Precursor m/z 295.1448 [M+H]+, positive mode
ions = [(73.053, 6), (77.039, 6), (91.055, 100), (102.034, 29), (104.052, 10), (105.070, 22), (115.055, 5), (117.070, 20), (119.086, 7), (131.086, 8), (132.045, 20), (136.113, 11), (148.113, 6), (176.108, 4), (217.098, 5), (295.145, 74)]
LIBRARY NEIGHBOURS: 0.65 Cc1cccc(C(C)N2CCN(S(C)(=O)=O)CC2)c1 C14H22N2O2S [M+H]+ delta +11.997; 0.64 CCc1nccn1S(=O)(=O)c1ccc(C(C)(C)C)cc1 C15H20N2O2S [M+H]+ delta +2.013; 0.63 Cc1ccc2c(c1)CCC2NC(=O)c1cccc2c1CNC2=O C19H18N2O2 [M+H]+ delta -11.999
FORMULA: C18H18N2O2
PRECURSOR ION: C18H19N2O2+
FRAGMENTS: 132.045 C8H6NO+, 117.070 C9H9+, 105.070 C8H9+, 102.034 C7H4N+, 91.055 C7H7+
SMILES: N#Cc1cccc(OCC(=O)NCCCc2ccccc2)c1
INSTRUMENT: Bruker timsTOF Pro 2
COLLISION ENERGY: 20/40/60 eV combined
CCS: 171.8
